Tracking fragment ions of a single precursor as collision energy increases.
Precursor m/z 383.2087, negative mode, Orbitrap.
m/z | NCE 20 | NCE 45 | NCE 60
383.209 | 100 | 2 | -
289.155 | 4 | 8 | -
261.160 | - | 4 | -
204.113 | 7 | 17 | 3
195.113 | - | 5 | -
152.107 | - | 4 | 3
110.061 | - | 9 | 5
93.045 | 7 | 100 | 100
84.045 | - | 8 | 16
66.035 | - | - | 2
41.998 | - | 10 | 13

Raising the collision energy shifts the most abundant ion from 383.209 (C21H27N4O3-) to 93.045 (C5H5N2-).
Q: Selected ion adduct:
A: [M-H]-
Q: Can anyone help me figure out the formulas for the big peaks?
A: 204.113 C11H14N3O-; 93.045 C5H5N2-; 84.045 C4H6NO-; 41.998 CNO-
Q: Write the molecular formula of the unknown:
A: C21H28N4O3
Q: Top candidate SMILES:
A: O=C(Nc1ccccn1)C1CCN(C(=O)C2CCN(C(=O)C3CC3)CC2)CC1
